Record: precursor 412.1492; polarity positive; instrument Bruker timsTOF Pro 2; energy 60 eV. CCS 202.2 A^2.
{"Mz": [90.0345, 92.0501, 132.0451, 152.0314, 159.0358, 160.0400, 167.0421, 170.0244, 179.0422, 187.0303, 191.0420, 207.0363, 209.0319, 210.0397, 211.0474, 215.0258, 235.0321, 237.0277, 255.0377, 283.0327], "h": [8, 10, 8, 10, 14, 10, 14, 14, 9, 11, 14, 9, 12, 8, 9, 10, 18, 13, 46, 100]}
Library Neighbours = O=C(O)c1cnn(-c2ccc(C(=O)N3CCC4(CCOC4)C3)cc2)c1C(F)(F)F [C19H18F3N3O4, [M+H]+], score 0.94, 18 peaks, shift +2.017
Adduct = [M+H]+
Formula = C19H20F3N3O4
Fragments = 283.0327 C12H6F3N2O3+, 255.0377 C11H6F3N2O2+, 237.0277 C11H4F3N2O+, 211.0474 C10H6F3N2+, 209.0319 C10H4F3N2+, 191.0420 C10H5F2N2+, 179.0422 C6H6F3N2O+, 167.0421 C5H6F3N2O+
Smiles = C(NC(=O)c1ccc(-n2ncc(C(=O)OCC)c2C(F)(F)F)cc1)C1CCOC1
